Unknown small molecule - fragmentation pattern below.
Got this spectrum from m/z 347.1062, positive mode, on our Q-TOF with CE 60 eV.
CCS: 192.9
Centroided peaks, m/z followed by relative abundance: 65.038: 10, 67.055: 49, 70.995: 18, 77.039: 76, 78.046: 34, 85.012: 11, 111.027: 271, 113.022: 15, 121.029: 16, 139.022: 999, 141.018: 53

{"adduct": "[M+H]+", "formula": "C17H18N2O4S", "smiles": "Cc1cc(C(=O)Nc2ccc(C(=O)NCCC(=O)O)cc2)c(C)s1"}
